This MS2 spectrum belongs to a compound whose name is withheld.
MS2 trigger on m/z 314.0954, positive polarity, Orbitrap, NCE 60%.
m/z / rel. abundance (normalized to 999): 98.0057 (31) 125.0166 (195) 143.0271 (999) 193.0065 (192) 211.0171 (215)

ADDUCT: [M+H]+
NEUTRAL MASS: 313.0885
PRECURSOR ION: C16H16N3O2S+
FORMULA: C16H15N3O2S
SMILES: CCN(C(=O)c1cnc2scc(C)n2c1=O)c1ccccc1
